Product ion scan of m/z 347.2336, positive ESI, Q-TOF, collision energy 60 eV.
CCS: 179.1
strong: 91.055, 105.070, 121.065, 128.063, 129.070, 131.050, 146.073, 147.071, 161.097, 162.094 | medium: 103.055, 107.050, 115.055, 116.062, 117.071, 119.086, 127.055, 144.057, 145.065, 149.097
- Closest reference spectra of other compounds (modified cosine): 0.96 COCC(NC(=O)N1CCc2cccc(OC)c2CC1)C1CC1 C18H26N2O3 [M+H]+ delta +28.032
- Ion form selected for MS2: [M+H]+
- Enter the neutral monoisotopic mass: 346.2256
- Formula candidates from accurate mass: C20H30N2O3 (+2.0 ppm), C10H28F2N8O3 (+3.1 ppm), C15H31ClN6O (+4.4 ppm), C16H26N8O (+9.7 ppm); 20 CHNOPSFCl formulas within 10 ppm
- What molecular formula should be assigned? C20H30N2O3
- Key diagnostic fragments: 91.055 = benzyl/tropylium
- double_bond_equivalents: 7
- Best-matching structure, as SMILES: COc1cccc2c1CCN(C(=O)NCCC1CCOC(C)C1)CC2
- Proper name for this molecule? 6-methoxy-N-[2-(2-methyloxan-4-yl)ethyl]-2,3,4,5-tetrahydro-1H-3-benzazepine-3-carboxamide
